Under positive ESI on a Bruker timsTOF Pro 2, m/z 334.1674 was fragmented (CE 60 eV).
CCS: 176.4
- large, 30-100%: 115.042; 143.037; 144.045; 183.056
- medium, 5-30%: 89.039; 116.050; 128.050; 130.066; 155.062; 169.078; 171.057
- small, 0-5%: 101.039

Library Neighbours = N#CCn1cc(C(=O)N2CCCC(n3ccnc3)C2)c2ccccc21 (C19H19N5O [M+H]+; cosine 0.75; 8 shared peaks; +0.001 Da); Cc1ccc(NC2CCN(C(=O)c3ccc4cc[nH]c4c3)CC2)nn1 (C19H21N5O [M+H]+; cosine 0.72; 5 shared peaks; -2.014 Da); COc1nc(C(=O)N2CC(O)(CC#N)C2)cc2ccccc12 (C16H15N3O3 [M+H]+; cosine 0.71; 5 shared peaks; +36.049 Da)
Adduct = [M+H]+
Neutral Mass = 333.1590
Formula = C19H19N5O
Smiles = c1cnn(CC2CCCN2C(=O)c2cc3ccccc3n2CC#N)c1
